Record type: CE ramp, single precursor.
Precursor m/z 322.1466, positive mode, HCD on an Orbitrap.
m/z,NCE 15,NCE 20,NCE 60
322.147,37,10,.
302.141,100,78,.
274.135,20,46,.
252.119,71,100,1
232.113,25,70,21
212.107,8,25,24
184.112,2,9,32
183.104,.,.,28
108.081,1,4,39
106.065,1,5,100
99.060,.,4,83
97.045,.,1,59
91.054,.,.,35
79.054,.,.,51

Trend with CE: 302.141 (C15H17FN5O+) dominant early, 106.065 (C7H8N+) dominant late.
adduct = [M+H]+
formula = C15H17F2N5O
name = 3,3-difluoro-N-{3-[(2H-1,2,3,4-tetrazol-5-yl)methyl]phenyl}cyclohexane-1-carboxamide
smiles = O=C(Nc1cccc(Cc2nn[nH]n2)c1)C1CCCC(F)(F)C1
